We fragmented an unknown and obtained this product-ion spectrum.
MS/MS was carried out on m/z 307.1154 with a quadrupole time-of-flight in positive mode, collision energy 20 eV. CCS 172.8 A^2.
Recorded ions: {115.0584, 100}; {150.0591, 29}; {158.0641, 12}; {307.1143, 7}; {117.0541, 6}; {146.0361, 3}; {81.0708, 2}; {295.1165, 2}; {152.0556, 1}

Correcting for [M+H]+, the parent compound comes out at 307.1154 - 1.0073 = 306.1081 Da.
Mass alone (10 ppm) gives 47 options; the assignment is C12H22N2O3S2, error +3.1 ppm, RDBE 3.
Taking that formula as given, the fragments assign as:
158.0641 C7H12NOS+, loss of C5H11NO2S
150.0591 C5H12NO2S+, loss of C7H11NOS
115.0584 C6H11S+, loss of C6H12N2O3S
Parts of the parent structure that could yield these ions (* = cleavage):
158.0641 *C(=O)NCC1(C)CCCS1
150.0591 *NC1CCCS(=O)(=O)C1
115.0584 *CC1(C)CCCS1
Best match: S1(=O)(=O)CCCC(NC(=O)NCC2(C)CCCS2)C1 [C12H22N2O3S2]
Stereochemistry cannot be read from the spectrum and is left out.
